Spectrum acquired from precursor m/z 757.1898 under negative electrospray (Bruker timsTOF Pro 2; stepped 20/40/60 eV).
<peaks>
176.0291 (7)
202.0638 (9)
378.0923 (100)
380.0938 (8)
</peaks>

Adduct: [2M-H]-
Formula: C20H17N3O3S
Smiles: c1c(CSc2nncn2-c2ccccc2)c2cc(CC)c(O)cc2oc1=O
